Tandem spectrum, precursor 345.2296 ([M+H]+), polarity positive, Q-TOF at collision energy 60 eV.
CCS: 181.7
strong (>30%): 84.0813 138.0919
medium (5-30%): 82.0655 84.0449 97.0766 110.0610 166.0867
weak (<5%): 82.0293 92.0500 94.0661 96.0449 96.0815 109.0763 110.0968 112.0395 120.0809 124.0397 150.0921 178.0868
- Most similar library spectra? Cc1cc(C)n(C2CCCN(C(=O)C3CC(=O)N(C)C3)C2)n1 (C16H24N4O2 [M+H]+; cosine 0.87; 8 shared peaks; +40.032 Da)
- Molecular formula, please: C19H28N4O2
- Which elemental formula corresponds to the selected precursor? C19H29N4O2+
- Fragmentation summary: 166.0867 C9H12NO2+; 138.0919 C8H12NO+; 84.0813 C5H10N+
- Name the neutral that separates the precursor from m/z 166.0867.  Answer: C10H17N3
- Annotation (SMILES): Cc1cc(C)n(C2CCCN(C(=O)C3CC(=O)N(CC4CC4)C3)C2)n1
